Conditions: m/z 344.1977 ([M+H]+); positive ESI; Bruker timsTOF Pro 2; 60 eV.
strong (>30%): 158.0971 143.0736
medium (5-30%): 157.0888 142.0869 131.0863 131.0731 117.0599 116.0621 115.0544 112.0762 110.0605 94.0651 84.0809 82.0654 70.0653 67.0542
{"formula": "C19H25N3O3", "smiles": "COC(=O)C1CCN(C(=O)NCCc2c[nH]c3c(C)cccc23)CC1", "name": "methyl 1-{[2-(7-methyl-1H-indol-3-yl)ethyl]carbamoyl}piperidine-4-carboxylate"}
